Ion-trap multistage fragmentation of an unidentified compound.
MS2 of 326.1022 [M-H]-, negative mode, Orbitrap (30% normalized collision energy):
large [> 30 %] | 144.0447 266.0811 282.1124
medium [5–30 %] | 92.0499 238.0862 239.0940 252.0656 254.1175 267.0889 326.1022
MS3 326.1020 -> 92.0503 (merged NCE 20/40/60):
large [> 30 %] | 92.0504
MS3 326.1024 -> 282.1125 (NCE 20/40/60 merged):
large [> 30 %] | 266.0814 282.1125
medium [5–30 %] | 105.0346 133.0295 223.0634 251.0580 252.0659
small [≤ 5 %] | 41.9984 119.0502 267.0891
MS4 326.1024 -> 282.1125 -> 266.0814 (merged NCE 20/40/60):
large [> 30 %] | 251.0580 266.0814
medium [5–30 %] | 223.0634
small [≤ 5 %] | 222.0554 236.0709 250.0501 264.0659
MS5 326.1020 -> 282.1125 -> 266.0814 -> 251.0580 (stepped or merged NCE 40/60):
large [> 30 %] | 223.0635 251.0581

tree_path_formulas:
C18H16NO5- -(C12H10O5)-> C6H6N-
C18H16NO5- -(CO2)-> C17H16NO3- -(CH4)-> C16H12NO3- -(CH3)-> C15H9NO3-
- From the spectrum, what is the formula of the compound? C18H17NO5
- Compound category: Cinnamic acids and derivatives / Cinnamic acid amides
- Canonical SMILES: COc1ccc(C=CC(=O)Nc2ccccc2C(=O)O)cc1OC
- Can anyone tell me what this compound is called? tranilast
